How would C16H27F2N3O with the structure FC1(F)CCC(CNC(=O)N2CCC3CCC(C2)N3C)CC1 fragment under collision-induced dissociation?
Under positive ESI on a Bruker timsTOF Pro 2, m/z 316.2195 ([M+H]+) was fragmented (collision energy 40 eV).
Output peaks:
Large [30-100%]: 167.119
Medium [5-30%]: 99.056 111.056 113.072 125.072 141.139
Small [0-5%]: 81.071 98.097 110.097 113.108 139.124 152.095 316.220
